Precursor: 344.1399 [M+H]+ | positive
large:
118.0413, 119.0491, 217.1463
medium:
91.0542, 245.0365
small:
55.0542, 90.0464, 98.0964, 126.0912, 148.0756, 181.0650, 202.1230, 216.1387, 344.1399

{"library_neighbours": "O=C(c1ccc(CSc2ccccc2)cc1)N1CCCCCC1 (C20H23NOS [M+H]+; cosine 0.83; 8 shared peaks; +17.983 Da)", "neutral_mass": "343.1339", "formula": "C20H22ClNO2", "precursor_ion": "C20H23ClNO2+", "diagnostic_ions": "91.0542 = benzyl/tropylium", "groups": "amide, benzene ring, piperidine, aryl chloride", "smiles": "CC1CCCCN1C(=O)c1cccc(COc2ccccc2Cl)c1", "instrument": "Orbitrap ID-X", "collision_energy": "NCE 45"}
